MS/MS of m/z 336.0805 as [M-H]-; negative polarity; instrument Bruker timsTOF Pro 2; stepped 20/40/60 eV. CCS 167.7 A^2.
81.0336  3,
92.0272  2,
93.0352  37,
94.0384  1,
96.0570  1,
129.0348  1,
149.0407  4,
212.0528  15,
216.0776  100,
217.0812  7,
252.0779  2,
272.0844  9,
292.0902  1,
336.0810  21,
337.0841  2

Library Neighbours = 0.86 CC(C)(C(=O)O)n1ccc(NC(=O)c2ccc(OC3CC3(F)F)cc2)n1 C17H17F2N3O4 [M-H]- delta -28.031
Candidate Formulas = C15H13F2N3O4 (+1.1 ppm), C10H23Cl2FN3O2P (-3.3 ppm), C7H21Cl2N7O2S (+6.9 ppm); 86 CHNOPSFCl formulas within 10 ppm
Formula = C15H13F2N3O4
Groups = carboxylic acid; amide; benzene ring; pyrazole
Smiles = O=C(O)Cn1ccc(NC(=O)c2ccc(OC3CC3(F)F)cc2)n1
